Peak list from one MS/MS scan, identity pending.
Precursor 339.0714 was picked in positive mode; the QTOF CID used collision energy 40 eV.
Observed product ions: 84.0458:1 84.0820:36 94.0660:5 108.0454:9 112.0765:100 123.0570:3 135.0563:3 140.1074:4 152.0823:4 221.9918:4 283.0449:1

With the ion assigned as [M+H]+, the free molecule has mass 339.0714 - 1.0073 = 338.0641.
The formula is C15H19BrN2O2 (+3.4 ppm, RDBE 7).
Fragment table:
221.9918 C10H9BrN+, loss of C5H11NO2
112.0765 C6H10NO+, loss of C9H10BrNO
108.0454 C6H6NO+, loss of C9H14BrNO
94.0660 C6H8N+, loss of C9H12BrNO2
84.0820 C5H10N+, loss of C10H10BrNO2; tetrahydropyridinium (piperidine type)
For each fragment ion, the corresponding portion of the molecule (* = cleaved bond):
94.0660 *Nc1ccc(*)cc1
84.0820 *C1CCN(*)CC1
Result: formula C15H19BrN2O2, SMILES CCC(=O)N1CCC(C(=O)Nc2ccc(Br)cc2)CC1
